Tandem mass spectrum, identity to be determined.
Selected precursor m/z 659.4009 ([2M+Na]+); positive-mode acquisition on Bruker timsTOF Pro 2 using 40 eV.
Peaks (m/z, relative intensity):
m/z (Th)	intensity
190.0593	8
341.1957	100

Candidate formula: C17H26N4O2. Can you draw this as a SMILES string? COCCn1ccc(NC(=O)N2CCCC3(CC=CCC3)C2)n1.
